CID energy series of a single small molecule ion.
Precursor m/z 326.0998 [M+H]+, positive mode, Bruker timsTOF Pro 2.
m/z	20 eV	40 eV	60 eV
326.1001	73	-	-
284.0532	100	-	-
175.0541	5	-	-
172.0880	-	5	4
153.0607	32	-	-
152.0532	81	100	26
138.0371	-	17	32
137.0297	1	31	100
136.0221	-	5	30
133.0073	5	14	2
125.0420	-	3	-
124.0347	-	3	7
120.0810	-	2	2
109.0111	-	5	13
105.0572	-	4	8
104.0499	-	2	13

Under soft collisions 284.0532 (C11H14N3O2S2+) leads; under hard collisions 137.0297 (C7H7NS+) leads.
Identify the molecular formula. C14H19N3O2S2. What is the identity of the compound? N-methyl-N-[4-(methylsulfanyl)phenyl]-1-(propan-2-yl)-1H-pyrazole-4-sulfonamide. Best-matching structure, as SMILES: CSc1ccc(N(C)S(=O)(=O)c2cnn(C(C)C)c2)cc1.
